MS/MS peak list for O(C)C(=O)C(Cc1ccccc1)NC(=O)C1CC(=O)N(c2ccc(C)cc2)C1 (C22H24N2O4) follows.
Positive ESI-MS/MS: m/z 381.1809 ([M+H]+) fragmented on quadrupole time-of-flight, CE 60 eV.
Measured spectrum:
minor (up to 5%)	77.039 [C6H5+]	117.058 [C8H7N+]	121.065 [C8H9O+]	130.066 [C9H8N+]	132.045 [C8H6NO+]	132.081 [C9H10N+]	146.060 [C9H8NO+]	146.097 [C10H12N+]
intermediate (5 to 30%)	91.055 [C7H7+]	93.070 [C7H9+]	103.055 [C8H7+]	118.066 [C8H8N+]	131.074 [C9H9N+]	174.092 [C11H12NO+]
dominant (over 30%)	120.081 [C8H10N+]
